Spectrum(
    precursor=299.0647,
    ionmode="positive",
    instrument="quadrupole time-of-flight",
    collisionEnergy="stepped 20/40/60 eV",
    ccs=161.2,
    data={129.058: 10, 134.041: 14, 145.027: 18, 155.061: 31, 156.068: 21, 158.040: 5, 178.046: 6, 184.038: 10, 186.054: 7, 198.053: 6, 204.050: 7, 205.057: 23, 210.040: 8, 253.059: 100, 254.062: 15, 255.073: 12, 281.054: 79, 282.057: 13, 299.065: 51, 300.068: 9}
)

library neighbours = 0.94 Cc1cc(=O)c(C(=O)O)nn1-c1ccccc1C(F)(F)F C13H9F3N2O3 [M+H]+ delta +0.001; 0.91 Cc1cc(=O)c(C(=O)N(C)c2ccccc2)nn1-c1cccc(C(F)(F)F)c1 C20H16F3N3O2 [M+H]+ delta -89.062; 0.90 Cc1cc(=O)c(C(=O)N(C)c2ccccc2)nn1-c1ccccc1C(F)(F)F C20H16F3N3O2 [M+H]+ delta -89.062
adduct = [M+H]+
candidate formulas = C9H15ClN2O7 (+2.2 ppm), C8H15N2O8P (+2.8 ppm), C13H9F3N2O3 (+3.0 ppm), C11H14N4O2S2 (+5.4 ppm), C7H12ClFN6O4 (-6.2 ppm); 62 CHNOPSFCl formulas within 10 ppm
formula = C13H9F3N2O3
fragments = 281.054 C13H8F3N2O2+; 255.073 C12H10F3N2O+; 253.059 C12H8F3N2O+; 210.040 C10H5F3N2+; 205.057 C11H7F2N2+; 156.068 C10H8N2+; 155.061 C10H7N2+; 145.027 C7H4F3+
smiles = Cc1cc(=O)c(C(=O)O)nn1-c1cccc(C(F)(F)F)c1
